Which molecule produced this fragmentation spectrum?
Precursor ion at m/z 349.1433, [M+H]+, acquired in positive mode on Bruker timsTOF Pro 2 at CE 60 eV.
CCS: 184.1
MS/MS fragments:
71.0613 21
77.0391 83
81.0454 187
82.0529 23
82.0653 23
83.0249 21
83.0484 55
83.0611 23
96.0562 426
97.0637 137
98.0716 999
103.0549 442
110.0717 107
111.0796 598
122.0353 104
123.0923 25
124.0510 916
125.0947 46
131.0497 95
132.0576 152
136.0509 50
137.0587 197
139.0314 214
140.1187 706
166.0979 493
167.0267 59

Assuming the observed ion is [M+H]+, M is 349.1433 - 1.0073 = 348.1360 Da.
Accurate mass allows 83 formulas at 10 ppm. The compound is C17H21ClN4O2 (+2.1 ppm, 9 rings plus double bonds).
Peak-by-peak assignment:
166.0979 C8H12N3O+, loss of C9H10ClNO
140.1187 C7H14N3+, loss of C10H8ClNO2
124.0510 C5H6N3O+, loss of C12H16ClNO
103.0549 C8H7+, loss of C9H15ClN4O2
98.0716 C4H8N3+, loss of C13H14ClNO2
Parts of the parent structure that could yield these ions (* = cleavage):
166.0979 *C(=O)Nc1cc(CCC)nn1C
140.1187 *Nc1cc(CCC)nn1C
124.0510 *C(=O)Nc1cc(*)nn1C
98.0716 *Nc1cc(*)nn1C
Top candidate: 1-(8-chloro-3,4-dihydro-2H-1-benzopyran-4-yl)-3-(1-methyl-3-propyl-1H-pyrazol-5-yl)urea, C17H21ClN4O2, SMILES CCCc1cc(NC(=O)NC2CCOc3c(Cl)cccc32)n(C)n1
